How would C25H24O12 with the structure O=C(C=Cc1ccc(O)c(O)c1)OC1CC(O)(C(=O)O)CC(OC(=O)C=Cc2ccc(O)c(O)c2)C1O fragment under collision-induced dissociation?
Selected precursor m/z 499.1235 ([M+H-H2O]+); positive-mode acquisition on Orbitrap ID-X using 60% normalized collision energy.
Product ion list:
163.039 (999, C9H7O3+), 145.029 (350, C9H5O2+), 135.044 (483, C8H7O2+), 117.033 (226, C8H5O+), 107.049 (51, C7H7O+), 95.049 (53, C6H7O+), 89.038 (154, C7H5+), 79.054 (30)
